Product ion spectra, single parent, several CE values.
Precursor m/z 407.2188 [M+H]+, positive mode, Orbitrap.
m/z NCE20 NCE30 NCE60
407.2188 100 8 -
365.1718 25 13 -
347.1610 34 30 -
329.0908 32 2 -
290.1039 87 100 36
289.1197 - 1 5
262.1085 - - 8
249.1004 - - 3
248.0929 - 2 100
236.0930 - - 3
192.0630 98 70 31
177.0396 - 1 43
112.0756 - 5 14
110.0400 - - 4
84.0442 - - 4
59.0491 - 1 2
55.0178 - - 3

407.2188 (C22H27N6O2+) rules the low-energy spectrum, and 248.0929 (C14H10N5+) rules the high-energy one.
fragments: 365.1718 C19H21N6O2+; 347.1610 C19H19N6O+; 290.1039 C16H12N5O+; 248.0929 C14H10N5+; 112.0756 C6H10NO+
formula: C22H26N6O2
name: N-(3-isopropoxypropyl)-3-(9-phenylpyrazolo[1,5-a][1,2,4]triazolo[3,4-c]pyrazin-3-yl)propanamide
smiles: n1nc(CCC(=O)NCCCOC(C)C)n2ccn3nc(-c4ccccc4)cc3c12
